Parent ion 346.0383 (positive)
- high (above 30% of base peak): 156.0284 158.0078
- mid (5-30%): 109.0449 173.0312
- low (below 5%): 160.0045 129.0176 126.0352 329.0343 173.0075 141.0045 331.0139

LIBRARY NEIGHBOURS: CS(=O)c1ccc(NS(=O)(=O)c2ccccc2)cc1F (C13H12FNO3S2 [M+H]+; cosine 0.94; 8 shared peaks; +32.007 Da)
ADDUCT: [M+H]+
CANDIDATE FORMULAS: C14H13F2NO3S2 (+1.5 ppm), C9H5F6N5O3 (+4.0 ppm), C15H12N3O3PS (-7.8 ppm), C8H14Cl2FN7OS (-9.1 ppm), C10H9F2N7OS2 (+9.3 ppm); 109 CHNOPSFCl formulas within 10 ppm
FORMULA: C14H13F2NO3S2
FRAGMENTS: 109.0449 C7H6F+
SMILES: Cc1cc(S(=O)(=O)Nc2ccc(S(C)=O)c(F)c2)ccc1F
INSTRUMENT: Bruker timsTOF Pro 2
COLLISION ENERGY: 40 eV
CCS: 180.5
